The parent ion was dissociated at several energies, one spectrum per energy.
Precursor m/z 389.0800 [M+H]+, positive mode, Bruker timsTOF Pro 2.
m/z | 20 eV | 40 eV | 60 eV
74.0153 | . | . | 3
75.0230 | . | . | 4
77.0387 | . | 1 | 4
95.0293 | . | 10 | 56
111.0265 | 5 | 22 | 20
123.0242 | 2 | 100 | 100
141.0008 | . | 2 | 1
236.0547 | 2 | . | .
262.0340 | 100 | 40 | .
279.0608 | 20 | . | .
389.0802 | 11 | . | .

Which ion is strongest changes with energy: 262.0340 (C13H9FNO2S+) at the low end, 123.0242 (C7H4FO+) at the high end.
Which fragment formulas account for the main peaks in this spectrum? 279.0608 C13H12FN2O2S+, 262.0340 C13H9FNO2S+, 123.0242 C7H4FO+, 111.0265 C6H7S+, 95.0293 C6H4F+
Top-ranked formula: C19H17FN2O2S2
Annotation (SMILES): Cc1cc(NC(=O)c2cccc(F)c2)sc1C(=O)NCCc1cccs1
